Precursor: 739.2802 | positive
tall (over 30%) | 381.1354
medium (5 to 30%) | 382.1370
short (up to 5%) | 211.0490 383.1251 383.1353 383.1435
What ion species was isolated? [2M+Na]+. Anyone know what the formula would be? C18H22N4O2S. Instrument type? Bruker timsTOF Pro 2. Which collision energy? stepped 20/40/60 eV. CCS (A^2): 255.4.
